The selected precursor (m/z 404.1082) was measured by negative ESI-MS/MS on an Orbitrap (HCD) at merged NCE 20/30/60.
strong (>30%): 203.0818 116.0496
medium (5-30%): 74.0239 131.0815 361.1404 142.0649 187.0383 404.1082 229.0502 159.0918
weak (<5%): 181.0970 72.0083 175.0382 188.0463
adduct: [M-H]-
formula: C22H19N3O3S
groups: carboxylic acid, amide, benzene ring, indole, thiazole
smiles: O=C(Cc1csc(-c2ccccc2)n1)NC(Cc1c[nH]c2ccccc12)C(=O)O
